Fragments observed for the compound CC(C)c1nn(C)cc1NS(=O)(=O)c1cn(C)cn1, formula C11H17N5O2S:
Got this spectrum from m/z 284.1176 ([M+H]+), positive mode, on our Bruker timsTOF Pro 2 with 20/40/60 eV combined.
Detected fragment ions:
strong (>30%): 83.0608 [C4H7N2+] 138.1032 [C7H12N3+]
medium (5-30%): 220.1560 284.1178 [C11H18N5O2S+]
weak (<5%): 80.0500 97.0764 122.0716 [C6H8N3+]
